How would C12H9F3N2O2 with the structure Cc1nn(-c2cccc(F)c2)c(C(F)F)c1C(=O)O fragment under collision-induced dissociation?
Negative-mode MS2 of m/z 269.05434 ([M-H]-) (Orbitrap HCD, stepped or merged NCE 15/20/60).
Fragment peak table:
dominant [> 30 %]: 225.06367 205.05750 124.01883 50.00320
intermediate [5–30 %]: 269.05379 164.03118 144.02509
minor [≤ 5 %]: 137.03926
